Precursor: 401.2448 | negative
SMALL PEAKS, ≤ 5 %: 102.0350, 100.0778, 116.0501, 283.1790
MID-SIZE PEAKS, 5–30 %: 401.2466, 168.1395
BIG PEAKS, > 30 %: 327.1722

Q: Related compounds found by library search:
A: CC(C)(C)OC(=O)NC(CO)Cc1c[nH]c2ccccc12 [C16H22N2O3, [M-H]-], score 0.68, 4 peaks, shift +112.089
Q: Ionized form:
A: [M-H]-
Q: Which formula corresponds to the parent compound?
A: C23H34N2O4
Q: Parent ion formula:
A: C23H33N2O4-
Q: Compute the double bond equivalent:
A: 8
Q: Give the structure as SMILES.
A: CC(C)(C)OC(=O)C(NC(=O)C1CCN(C(=O)C(C)(C)C)CC1)c1ccccc1
Q: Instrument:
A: Bruker timsTOF Pro 2
Q: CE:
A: 20/40/60 eV combined
Q: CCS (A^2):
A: 206.4
